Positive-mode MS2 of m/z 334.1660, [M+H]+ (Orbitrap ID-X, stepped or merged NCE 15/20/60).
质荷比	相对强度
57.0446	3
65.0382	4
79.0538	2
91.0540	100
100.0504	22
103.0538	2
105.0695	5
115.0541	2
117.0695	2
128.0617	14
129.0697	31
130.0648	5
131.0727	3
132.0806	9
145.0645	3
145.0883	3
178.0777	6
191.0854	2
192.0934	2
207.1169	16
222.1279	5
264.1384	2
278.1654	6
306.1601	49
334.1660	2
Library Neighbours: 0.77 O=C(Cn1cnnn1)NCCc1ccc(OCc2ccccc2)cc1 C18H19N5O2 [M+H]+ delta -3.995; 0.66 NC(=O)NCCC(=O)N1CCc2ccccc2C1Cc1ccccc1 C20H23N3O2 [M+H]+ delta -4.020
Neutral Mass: 333.1590
Candidate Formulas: C11H20F5N5O (-0.2 ppm), C19H19N5O (-0.7 ppm), C14H19F4N5 (+3.2 ppm); 17 CHNOPSFCl formulas within 5 ppm
Formula: C19H19N5O
Precursor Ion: C19H20N5O+
Fragments: 222.1279 C16H16N+; 207.1169 C16H15+; 178.0777 C14H10+; 132.0806 C9H10N+; 130.0648 C9H8N+; 129.0697 C10H9+; 128.0617 C10H8+; 91.0540 C7H7+
Diagnostic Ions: 91.0540 = benzyl/tropylium
Groups: amide, benzene ring
Smiles: O=C(Cn1cnnn1)N1CCc2ccccc2C1Cc1ccccc1
